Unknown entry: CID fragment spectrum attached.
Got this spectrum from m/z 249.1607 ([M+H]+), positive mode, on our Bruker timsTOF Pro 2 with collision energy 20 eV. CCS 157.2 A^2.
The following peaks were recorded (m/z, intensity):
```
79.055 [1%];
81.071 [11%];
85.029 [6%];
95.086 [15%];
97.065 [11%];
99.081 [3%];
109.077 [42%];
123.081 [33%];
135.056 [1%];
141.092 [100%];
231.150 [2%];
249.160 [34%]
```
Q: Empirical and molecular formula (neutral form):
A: C14H20N2O2
Q: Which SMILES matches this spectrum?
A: C(=O)(CCC1CCCCO1)Nc1ccc(C)cn1
Q: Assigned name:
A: N-(5-methylpyridin-2-yl)-3-(oxan-2-yl)propanamide
